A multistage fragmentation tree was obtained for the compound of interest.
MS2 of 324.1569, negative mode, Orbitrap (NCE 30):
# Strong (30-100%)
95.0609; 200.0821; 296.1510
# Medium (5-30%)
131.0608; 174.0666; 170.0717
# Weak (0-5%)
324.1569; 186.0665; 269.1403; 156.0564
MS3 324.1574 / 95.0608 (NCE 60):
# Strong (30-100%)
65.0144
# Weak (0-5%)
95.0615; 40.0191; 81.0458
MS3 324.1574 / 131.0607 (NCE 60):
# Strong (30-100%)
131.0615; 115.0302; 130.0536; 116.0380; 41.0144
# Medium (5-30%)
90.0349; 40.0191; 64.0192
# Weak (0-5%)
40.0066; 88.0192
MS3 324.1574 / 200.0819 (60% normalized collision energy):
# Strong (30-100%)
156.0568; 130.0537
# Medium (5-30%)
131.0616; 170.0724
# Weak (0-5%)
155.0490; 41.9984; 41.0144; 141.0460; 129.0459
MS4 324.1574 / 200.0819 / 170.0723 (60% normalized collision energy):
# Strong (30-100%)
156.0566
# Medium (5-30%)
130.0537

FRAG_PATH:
C16H18N7O-, minus C11H11N5O gives C5H7N2-
Ion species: [M-H]-. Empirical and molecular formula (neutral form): C16H19N7O. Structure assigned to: EiM08-40251. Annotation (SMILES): Cc1cc(C)n(CCNC(=O)c2ccc(C)c(-n3cnnn3)c2)n1.
